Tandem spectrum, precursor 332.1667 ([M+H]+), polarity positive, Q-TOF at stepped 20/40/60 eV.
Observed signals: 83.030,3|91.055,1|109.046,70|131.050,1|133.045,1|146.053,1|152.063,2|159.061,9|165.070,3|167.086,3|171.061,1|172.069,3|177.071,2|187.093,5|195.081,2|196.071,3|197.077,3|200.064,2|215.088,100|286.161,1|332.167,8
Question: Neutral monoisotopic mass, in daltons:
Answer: 331.1584
Question: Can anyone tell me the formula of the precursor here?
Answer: C19H23FNO3+
Question: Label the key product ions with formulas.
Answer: 215.088 C14H12FO+, 197.077 C14H10F+, 196.071 C14H9F+, 187.093 C13H12F+, 109.046 C7H6F+
Question: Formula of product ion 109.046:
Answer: C7H6F+
Question: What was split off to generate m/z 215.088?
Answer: C5H11NO2
Question: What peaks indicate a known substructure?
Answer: 109.046 = fluorobenzyl
Question: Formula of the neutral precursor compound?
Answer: C19H22FNO3
Question: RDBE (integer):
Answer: 9
Question: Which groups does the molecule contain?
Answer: carboxylic acid, secondary amine, benzene ring, aryl fluoride
Question: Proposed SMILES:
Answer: CC(C)C(NCc1cccc(OCc2ccccc2F)c1)C(=O)O
Question: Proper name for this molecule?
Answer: 2-[({3-[(2-fluorophenyl)methoxy]phenyl}methyl)amino]-3-methylbutanoic acid
